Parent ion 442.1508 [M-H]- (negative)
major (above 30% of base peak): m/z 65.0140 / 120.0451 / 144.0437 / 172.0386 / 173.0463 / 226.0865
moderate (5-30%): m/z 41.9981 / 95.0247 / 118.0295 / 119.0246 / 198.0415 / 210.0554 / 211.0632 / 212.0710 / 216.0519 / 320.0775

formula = C24H21N5O4
fragments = 226.0865 C14H12NO2-, 173.0463 C8H5N4O-, 172.0386 C8H4N4O-, 144.0437 C7H4N4-, 65.0140 C3HN2-
class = Diphenylmethanes
smiles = C(=O)(NC(c1ccc(OC)cc1)c1ccc(OC)cc1)c1cnc(-c2cccnn2)[nH]c1=O
instrument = Orbitrap ID-X
collision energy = NCE 60%
